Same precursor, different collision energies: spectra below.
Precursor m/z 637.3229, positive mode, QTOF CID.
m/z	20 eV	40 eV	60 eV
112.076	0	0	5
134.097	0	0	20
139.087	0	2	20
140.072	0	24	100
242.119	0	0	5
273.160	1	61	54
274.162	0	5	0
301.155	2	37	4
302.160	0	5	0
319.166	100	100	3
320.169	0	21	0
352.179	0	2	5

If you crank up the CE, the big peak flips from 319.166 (C17H23N2O4+) to 140.072 (C7H10NO2+).
{"adduct": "[2M+H]+", "formula": "C17H22N2O4", "smiles": "c1ccccc1C(C)(CNC(=O)C1CCN(C)C(=O)C1)C(=O)O"}
